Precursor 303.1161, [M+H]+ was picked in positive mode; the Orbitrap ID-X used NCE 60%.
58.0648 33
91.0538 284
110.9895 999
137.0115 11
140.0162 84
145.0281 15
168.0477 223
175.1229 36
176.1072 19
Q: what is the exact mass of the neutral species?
302.1089
Which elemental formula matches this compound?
C16H18N2O2S
Signature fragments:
91.0538 = benzyl/tropylium
Annotation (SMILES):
O=C(Cc1ccccc1)NCCCNC(=O)c1cccs1
